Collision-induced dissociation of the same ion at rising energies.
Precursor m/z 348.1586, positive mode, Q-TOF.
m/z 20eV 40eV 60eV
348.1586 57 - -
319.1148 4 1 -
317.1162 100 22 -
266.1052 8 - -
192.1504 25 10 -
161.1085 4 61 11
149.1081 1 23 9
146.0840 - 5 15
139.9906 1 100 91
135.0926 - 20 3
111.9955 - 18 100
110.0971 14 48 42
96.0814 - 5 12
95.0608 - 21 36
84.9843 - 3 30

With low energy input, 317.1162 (C16H18ClN4O+) is the prominent product ion; with high energy input, 111.9955 (C5H3ClN+) is.
Precursor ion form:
[M+H]+
Which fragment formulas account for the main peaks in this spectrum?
317.1162 C16H18ClN4O+, 192.1504 C11H18N3+, 149.1081 C9H13N2+, 146.0840 C9H10N2+, 139.9906 C6H3ClNO+, 111.9955 C5H3ClN+, 110.0971 C7H12N+, 96.0814 C6H10N+
Determine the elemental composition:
C17H22ClN5O
Putative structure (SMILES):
C1CCC(CNC(=O)c2ccncc2Cl)C(c2ccnn2C)N1C
